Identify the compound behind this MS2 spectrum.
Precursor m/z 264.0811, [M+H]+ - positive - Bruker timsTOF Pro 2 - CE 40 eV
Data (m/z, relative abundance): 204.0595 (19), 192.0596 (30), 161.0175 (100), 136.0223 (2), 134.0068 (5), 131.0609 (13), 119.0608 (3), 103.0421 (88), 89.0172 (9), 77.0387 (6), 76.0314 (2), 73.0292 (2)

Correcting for [M+H]+, the parent compound comes out at 264.0811 - 1.0073 = 263.0738 Da.
The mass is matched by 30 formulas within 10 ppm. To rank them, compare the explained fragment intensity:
C12H13N3O2S +3.7 ppm, 100%
C10H18NO3PS -2.6 ppm, 95%
C10H15FNO4P +5.9 ppm, 94%
Fragment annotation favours C12H13N3O2S, with a +3.7 ppm error and RDBE of 8.
Interpreting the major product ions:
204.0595 C10H10N3S+, loss of acetic acid (C2H4O2)
192.0596 C9H10N3S+, loss of C3H4O2
161.0175 C8H5N2S+, loss of C4H9NO2
77.0387 C6H5+, loss of C6H9N3O2S; phenyl
Which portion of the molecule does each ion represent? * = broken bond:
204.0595 *CN(C)c1nnc(-c2ccccc2)s1
192.0596 *N(C)c1nnc(-c2ccccc2)s1
161.0175 *c1nnc(-c2ccccc2)s1
77.0387 *c1ccccc1
Spectrum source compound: CN(CCC(=O)O)c1nnc(-c2ccccc2)s1, C12H13N3O2S.
